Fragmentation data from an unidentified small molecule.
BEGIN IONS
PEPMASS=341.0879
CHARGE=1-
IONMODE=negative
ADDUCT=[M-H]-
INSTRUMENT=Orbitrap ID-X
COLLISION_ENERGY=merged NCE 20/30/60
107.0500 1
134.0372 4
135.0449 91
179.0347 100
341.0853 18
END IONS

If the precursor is [M-H]-, then M = 341.0879 + 1.0073 = 342.0952 Da.
46 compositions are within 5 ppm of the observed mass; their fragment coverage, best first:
C11H14F4N4O4 +0.2 ppm, 100%
C15H18O9 +0.3 ppm, 100%
C10H15N8O4P -0.6 ppm, 100%
C16H22O4S2 -2.3 ppm, 100%
C16H14N4O5 -3.6 ppm, 100%
Parsimony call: C15H18O9 (+0.3 ppm, RDBE 7) beats C16H22O4S2, which covers the fragments equally but needs more heteroatom kinds.
So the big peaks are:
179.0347 C9H7O4-, loss of an anhydrohexose (C6H10O5); caffeate
135.0449 C8H7O2-, loss of C7H10O7
134.0372 C8H6O2-, loss of C7H11O7
Fragment-to-structure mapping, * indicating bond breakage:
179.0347 *Oc1cc(C=CC(=O)O)ccc1O
135.0449 *C=Cc1ccc(O)c(O*)c1
134.0372 *C=Cc1ccc(O)c(O*)c1
Identity: Caffeic acid 3-glucoside, C15H18O9, structure O=C(O)C=Cc1ccc(O)c(OC2OC(CO)C(O)C(O)C2O)c1.
Predicted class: Organooxygen compounds / Carbohydrates and carbohydrate conjugates
